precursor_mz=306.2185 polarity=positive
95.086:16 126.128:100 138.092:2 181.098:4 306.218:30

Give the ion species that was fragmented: [M+H-CH3OH]+. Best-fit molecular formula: C18H31N3O3. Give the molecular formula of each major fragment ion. 181.098 C9H13N2O2+; 126.128 C8H16N+; 95.086 C7H11+. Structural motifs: methoxy, urea. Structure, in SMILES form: o1nc(C)c(CC(C)NC(=O)N(C)C2CC(C)(OC)C2(C)C)c1C. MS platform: Bruker timsTOF Pro 2. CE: 20 eV. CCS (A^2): 169.7.
